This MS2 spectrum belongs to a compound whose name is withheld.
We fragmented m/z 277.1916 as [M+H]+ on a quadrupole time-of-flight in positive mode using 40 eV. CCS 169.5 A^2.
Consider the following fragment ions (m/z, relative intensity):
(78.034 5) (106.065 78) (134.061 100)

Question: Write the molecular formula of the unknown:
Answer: C16H24N2O2
Question: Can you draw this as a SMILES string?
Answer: CC(C)C1OCCC1CNC(=O)CCc1ccccn1
Question: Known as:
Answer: N-{[(2R,3R)-2-(propan-2-yl)oxolan-3-yl]methyl}-3-(pyridin-2-yl)propanamide
